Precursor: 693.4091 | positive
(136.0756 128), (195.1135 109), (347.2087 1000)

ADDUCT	[2M+H]+
FORMULA	C18H26N4O3
SMILES	COc1cnccc1C(C)NC(=O)N1CCC(N2CCCC2=O)CC1
INSTRUMENT	Bruker timsTOF Pro 2
COLLISION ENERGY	40 eV
CCS	255.7
